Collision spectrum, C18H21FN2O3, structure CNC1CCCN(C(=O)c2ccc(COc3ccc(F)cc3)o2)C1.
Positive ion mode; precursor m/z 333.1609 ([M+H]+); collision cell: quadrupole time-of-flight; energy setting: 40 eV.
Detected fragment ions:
ProductMz	RelativeIntensity	Annotation
80.025	0.15	C5H4O+
81.033	0.12	C5H5O+
83.073	0.07	C5H9N+
108.021	0.79	C6H4O2+
135.061	0.19
137.048	0.09	C7H7NO2+
162.091	0.07	C10H12NO+
163.056	0.51	C10H8FO+
190.086	0.06	C11H12NO2+
191.051	0.45	C11H8FO2+
191.095	1.00
219.046	0.23	C12H8FO3+
